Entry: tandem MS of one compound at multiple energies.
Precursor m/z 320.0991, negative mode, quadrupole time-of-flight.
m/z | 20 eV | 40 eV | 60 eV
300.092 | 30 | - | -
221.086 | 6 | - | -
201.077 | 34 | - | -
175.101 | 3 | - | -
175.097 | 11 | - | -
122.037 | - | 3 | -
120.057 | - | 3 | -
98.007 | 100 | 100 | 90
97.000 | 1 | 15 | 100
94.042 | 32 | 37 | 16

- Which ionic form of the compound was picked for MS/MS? [M-H]-
- What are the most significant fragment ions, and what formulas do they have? 300.092 C14H14N5OS-; 175.097 C9H11N4-; 98.007 C4H4NS-
- Elemental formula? C14H16FN5OS
- Which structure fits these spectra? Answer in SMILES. O=C(NCC1CC(F)CN1c1cccnn1)Nc1ccsc1
